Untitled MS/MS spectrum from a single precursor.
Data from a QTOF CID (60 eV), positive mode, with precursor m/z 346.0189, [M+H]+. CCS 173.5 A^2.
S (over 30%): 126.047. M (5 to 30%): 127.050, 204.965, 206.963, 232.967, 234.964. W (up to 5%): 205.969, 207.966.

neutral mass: 345.0113
precursor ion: C15H13BrN3O2+
fragments: 204.965 C10H6Br+, 126.047 C10H6+
formula: C15H12BrN3O2
rdbe: 11
smiles: Cc1nc(CNC(=O)c2ccc3cc(Br)ccc3c2)no1
